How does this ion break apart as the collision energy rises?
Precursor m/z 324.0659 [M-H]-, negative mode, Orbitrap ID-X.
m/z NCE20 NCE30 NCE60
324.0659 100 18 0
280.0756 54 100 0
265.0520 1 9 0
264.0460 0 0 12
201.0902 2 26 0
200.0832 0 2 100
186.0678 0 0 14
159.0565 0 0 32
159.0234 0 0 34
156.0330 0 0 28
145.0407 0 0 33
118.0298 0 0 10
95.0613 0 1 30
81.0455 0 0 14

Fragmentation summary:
280.0756 C12H14N3O3S-; 264.0460 C11H10N3O3S-; 159.0234 C5H7N2O2S-; 118.0298 C7H4NO-; 95.0613 C5H7N2-; 81.0455 C4H5N2-
Composition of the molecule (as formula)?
C13H15N3O5S
What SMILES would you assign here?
COc1ccc(C(=O)O)c(NS(=O)(=O)c2cn(C)nc2C)c1
Compound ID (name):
2-(1,3-dimethyl-1H-pyrazole-4-sulfonamido)-4-methoxybenzoic acid
